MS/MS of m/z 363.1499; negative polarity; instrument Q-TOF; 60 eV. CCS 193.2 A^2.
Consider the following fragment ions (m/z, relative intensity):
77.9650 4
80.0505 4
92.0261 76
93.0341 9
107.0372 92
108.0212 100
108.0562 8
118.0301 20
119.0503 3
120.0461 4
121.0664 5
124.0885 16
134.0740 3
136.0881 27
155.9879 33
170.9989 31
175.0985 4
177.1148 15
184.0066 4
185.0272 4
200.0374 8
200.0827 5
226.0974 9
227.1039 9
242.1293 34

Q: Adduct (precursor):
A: [M-H]-
Q: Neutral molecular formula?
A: C17H24N4O3S
Q: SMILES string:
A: CCOc1ccc(S(=O)(=O)NC2CCc3nnc(C(C)C)n3C2)cc1
